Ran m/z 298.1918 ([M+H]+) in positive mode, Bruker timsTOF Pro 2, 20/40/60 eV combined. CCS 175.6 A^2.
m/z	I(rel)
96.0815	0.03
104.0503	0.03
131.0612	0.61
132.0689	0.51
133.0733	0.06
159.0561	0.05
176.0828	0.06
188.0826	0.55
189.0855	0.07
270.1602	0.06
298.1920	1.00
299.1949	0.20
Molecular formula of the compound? C18H23N3O. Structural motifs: amide, benzene ring, imidazole. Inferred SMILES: CC(C)C1N(C(=O)c2cccc3ncn(C)c23)CC12CCC2.
